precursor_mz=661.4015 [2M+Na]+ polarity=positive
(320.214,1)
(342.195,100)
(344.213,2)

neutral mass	319.2060
formula	C18H26FN3O
fragments	342.195 C18H26FN3NaO+
instrument	Bruker timsTOF Pro 2
collision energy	stepped 20/40/60 eV
